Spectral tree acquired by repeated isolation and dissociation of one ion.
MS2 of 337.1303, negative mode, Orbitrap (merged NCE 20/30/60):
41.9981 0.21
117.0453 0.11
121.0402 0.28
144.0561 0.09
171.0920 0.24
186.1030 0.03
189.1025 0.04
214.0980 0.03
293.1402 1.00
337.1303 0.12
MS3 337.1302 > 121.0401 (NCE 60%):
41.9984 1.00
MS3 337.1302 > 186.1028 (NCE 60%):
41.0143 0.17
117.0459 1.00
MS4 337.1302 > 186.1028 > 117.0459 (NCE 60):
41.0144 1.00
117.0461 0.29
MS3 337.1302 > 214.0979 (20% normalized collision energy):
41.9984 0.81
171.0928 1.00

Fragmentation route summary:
C18H17N4O3- -(C12H12N2O2)-> C6H5N2O-
C18H17N4O3- -(C7H5NO3)-> C11H12N3- -(C4H7N)-> C7H5N2-
C18H17N4O3- -(C6H5NO2)-> C12H12N3O-
Adduct: [M-H]-
Formula: C18H18N4O3
Smiles: CC(C)C(NC(=O)c1ccc(C(=O)O)cn1)c1nc2ccccc2[nH]1
